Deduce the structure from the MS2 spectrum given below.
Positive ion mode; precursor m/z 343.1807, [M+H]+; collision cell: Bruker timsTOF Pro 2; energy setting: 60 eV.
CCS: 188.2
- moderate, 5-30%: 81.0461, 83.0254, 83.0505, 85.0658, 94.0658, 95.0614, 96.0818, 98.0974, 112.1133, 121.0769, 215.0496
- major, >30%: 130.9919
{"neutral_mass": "342.1726", "precursor_ion": "C15H27N4O3S+", "fragments": "130.9919 C3H3N2O2S+; 121.0769 C7H9N2+; 98.0974 C6H12N+", "formula": "C15H26N4O3S", "groups": "primary amine; sulfonamide; piperidine; pyrazole", "smiles": "CC1CCCN(S(=O)(=O)c2cnn(C3CCOCC3)c2)C1CN"}
